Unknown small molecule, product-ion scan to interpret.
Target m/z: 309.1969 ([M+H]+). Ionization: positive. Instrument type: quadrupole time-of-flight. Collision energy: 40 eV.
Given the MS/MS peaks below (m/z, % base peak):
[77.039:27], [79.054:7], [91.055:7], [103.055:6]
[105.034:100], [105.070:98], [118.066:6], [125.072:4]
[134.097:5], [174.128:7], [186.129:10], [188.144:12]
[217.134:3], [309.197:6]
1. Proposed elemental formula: C20H24N2O
2. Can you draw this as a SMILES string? O=C(NCC1CCN(CCc2ccccc2)C1)c1ccccc1
